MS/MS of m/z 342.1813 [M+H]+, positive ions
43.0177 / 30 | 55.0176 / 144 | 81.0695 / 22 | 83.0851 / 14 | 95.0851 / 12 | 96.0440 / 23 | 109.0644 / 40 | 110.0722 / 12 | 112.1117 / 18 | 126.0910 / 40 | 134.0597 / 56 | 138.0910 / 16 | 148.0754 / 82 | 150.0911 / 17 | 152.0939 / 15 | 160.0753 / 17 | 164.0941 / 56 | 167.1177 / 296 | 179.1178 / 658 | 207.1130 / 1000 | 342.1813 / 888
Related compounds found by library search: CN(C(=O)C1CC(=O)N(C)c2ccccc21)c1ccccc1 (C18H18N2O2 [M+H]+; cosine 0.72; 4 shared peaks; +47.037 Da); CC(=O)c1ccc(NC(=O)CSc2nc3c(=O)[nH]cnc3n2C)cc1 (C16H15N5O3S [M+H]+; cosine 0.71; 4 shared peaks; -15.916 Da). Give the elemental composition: C19H23N3O3. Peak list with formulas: 207.1130 C11H15N2O2+; 179.1178 C10H15N2O+; 167.1177 C9H15N2O+; 164.0941 C9H12N2O+; 148.0754 C9H10NO+. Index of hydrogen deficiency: 10. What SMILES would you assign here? CC(=O)c1cccc(NC(=O)Cn2c(C)nc(C(C)(C)C)cc2=O)c1. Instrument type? Orbitrap ID-X. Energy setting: merged NCE 20/30/60.
